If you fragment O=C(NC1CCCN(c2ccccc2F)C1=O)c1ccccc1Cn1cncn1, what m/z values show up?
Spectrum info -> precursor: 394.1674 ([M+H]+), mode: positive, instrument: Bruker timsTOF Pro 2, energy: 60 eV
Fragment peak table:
strong (> 30 %): m/z 164.088
medium (5–30 %): m/z 122.041 159.057 186.067 132.045 186.092 116.050 124.057
weak (≤ 5 %): m/z 168.081 162.072 91.055 119.050 134.061 95.030 104.050 77.039 192.083 158.066
Collision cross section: 185.3
